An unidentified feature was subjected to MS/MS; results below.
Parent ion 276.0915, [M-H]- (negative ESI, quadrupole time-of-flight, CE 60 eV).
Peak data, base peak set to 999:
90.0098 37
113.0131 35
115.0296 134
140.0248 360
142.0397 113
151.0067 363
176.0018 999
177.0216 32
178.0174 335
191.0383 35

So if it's [M-H]-, the molecule itself is 276.0915 + 1.0073 = 277.0988 Da.
Accurate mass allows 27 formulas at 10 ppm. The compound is C14H16ClN3O (+2.1 ppm, 8 rings plus double bonds).
Taking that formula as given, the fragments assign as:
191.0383 C10H8ClN2-, loss of C4H7NO
178.0174 C8H5ClN3-, loss of C6H10O
177.0216 C9H6ClN2-, loss of C5H9NO
176.0018 C8H3ClN3-, loss of C6H12O
142.0397 C8H4N3-, loss of C6H11ClO
140.0248 C8H2N3-, loss of C6H13ClO
The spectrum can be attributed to 7-chloro-N-(oxepan-4-yl)quinazolin-4-amine, C14H16ClN3O, C1CCOCCC1Nc1ncnc2cc(Cl)ccc12.
Why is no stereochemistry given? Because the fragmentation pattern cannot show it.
